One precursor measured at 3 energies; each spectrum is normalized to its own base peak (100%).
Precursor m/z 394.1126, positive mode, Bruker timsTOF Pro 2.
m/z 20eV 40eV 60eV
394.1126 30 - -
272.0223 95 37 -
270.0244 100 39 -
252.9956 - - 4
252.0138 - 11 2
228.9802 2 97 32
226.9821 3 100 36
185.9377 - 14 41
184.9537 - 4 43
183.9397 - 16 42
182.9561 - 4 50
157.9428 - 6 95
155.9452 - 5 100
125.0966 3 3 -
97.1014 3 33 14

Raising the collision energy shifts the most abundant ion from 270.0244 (C10H13BrN3O+) to 155.9452 (C5H3BrN+).
1. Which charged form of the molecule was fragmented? [M+H]+
2. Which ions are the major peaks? 270.0244 C10H13BrN3O+, 252.0138 C10H11BrN3+, 226.9821 C8H8BrN2O+, 183.9397 C6H3BrNO+, 182.9561 C6H4BrN2+, 155.9452 C5H3BrN+, 97.1014 C7H13+
3. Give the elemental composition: C18H24BrN3O2
4. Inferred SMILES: C(C(=O)N1CCN(C(=O)c2ccc(Br)cn2)CC1)C1CCCCC1
